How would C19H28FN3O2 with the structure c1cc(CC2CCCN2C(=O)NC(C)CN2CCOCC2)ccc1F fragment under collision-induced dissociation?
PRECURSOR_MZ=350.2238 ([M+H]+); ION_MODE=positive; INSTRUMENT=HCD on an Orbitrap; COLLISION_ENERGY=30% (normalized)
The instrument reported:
**tall [over 30%]** 171.113 [C8H15N2O2+] / 263.155 [C15H20FN2O+]
**medium [5 to 30%]** 180.118 [C11H15FN+]
**short [up to 5%]** 99.091 [C5H11N2+] / 128.107 [C7H14NO+] / 206.098 [C12H13FNO+] / 212.176 [C11H22N3O+] / 350.222 [C19H29FN3O2+]
